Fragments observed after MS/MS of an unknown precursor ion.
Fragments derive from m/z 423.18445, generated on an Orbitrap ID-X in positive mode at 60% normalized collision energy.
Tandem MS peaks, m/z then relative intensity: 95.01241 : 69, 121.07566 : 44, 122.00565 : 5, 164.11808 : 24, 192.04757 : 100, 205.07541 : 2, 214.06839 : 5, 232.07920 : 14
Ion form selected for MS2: [M+H]+. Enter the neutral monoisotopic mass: 422.1776. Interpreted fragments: 192.04757 C10H10NOS+, 121.07566 C7H9N2+, 95.01241 C5H3O2+. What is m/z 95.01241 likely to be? C5H3O2+. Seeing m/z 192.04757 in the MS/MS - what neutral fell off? C13H17N3O. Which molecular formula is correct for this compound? C23H26N4O2S. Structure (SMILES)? N1(Cc2c(NC(=O)c3ccco3)sc3c2CCCC3)CCN(c2ccccn2)CC1.
